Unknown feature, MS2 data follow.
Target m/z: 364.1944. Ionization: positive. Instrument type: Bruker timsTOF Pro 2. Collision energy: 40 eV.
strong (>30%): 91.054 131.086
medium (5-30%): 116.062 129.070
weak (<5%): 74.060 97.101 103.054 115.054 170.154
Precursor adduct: [M+H]+
Anyone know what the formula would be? C20H29NO3S
Which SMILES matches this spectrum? CC1CCCCC1NC(=O)C(C)S(=O)(=O)Cc1ccccc1C1CC1
